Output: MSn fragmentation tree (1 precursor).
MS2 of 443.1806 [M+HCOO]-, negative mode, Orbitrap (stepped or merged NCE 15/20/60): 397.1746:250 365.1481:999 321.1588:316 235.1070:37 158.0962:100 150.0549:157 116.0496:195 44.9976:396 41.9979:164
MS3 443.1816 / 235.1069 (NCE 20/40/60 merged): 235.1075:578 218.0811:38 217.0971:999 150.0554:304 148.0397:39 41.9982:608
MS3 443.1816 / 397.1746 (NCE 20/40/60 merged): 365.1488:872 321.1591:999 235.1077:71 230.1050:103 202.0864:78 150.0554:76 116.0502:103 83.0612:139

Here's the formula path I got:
C23H27N2O7-, minus CH2O2 gives C22H25N2O5-
{"formula": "C22H26N2O5", "smiles": "COC(=O)C(Cc1ccccc1)NC(=O)CCCNC(=O)c1cccc(OC)c1"}
